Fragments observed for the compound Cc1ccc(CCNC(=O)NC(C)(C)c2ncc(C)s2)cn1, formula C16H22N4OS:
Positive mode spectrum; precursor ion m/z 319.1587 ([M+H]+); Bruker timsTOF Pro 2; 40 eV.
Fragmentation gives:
73.011 | 7
100.022 | 3 C4H6NS+
120.081 | 7 C8H10N+
137.108 | 2 C8H13N2+
140.053 | 100 C7H10NS+
142.050 | 5
163.087 | 9 C9H11N2O+
CCS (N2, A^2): 167.5
